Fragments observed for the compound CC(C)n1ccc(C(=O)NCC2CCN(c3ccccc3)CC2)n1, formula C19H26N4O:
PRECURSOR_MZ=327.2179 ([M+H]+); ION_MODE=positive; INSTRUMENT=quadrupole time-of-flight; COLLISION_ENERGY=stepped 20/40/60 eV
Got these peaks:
327.2183 [1.00]
234.1603 [0.04]
174.1284 [0.91]
172.1124 [0.06]
145.0888 [0.19]
144.0811 [0.10]
137.0714 [0.37]
120.0808 [0.04]
106.0651 [0.07]
104.0495 [0.10]
95.0240 [0.69]
77.0387 [0.05]
CCS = 183.1
